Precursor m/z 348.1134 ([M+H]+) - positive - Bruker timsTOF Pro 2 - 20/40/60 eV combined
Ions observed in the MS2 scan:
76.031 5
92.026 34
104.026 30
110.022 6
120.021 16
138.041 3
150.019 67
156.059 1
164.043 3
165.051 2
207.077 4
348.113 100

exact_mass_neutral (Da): 347.1052
Which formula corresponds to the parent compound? C15H17N5O3S
Deduced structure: Cc1nsc(N2CCCN(C(=O)c3ccc([N+](=O)[O-])cc3)CC2)n1
